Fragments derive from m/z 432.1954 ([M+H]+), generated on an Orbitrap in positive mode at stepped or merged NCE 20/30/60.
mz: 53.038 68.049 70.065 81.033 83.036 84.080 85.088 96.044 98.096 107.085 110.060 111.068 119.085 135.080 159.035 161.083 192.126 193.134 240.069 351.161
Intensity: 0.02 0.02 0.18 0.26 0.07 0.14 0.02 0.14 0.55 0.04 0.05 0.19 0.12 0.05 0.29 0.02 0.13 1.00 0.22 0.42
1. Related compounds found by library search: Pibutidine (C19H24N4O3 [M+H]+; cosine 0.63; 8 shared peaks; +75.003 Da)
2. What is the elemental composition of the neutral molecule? C22H29N3O4S
3. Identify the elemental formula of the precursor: C22H30N3O4S+
4. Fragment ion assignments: 240.069 C11H14NO3S+, 193.134 C11H17N2O+, 159.035 C6H9NO2S+, 98.096 C6H12N+, 81.033 C5H5O+
5. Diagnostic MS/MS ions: 84.080 = tetrahydropyridinium (piperidine type)
6. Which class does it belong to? Organooxygen compounds / Ethers
7. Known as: lafutidine
8. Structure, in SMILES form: O=C(C[S+]([O-])Cc1ccco1)NCC=CCOc1cc(CN2CCCCC2)ccn1
